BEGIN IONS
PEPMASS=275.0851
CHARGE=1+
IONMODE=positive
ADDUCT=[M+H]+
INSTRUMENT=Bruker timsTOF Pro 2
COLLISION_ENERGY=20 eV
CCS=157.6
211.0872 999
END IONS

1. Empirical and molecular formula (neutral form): C14H14N2O2S
2. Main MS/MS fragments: 211.0872 C13H11N2O+
3. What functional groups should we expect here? amide; benzene ring; pyridine
4. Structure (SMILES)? CS(=O)Cc1ccccc1NC(=O)c1ccccn1
5. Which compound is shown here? N-[2-(methanesulfinylmethyl)phenyl]pyridine-2-carboxamide
